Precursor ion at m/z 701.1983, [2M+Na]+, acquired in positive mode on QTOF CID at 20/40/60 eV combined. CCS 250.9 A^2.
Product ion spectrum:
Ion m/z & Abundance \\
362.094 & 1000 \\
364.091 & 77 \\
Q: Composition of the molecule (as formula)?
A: C18H17N3O2S
Q: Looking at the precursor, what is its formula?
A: C36H34N6NaO4S2+
Q: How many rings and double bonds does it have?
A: 12
